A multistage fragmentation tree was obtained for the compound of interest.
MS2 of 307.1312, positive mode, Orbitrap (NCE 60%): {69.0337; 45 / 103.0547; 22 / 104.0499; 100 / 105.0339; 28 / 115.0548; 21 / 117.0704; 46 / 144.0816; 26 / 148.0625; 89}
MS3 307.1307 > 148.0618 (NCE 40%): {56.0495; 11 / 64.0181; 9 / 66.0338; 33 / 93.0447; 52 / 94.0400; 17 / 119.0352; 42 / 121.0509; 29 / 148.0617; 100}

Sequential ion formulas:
C16H15N6O+ -(C10H9NO)-> C6H6N5+
Anyone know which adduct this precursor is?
[M+H]+
What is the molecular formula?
C16H14N6O
Predicted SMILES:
c1ccc(-c2nc(CCNc3ncnc4[nH]ncc34)co2)cc1
